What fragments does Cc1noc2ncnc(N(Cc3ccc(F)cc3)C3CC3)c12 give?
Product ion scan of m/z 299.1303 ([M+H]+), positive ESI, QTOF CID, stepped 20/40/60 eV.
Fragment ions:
peakList = {109.0456: (100, "C7H6F+"), 299.1309: (22, "C16H16FN4O+"), 83.0298: 9, 271.1009: (5, "C14H12FN4O+")}
Ion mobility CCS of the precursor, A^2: 167.0
